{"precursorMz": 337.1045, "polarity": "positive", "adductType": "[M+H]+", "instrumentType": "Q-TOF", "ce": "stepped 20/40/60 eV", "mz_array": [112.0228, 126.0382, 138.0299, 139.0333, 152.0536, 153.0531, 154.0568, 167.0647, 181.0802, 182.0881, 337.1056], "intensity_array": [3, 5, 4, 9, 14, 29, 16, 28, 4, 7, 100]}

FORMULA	C16H20N2O2S2
SMILES	Cc1ccc(S(=O)(=O)N(C)C2CCCc3nc(C)sc32)cc1
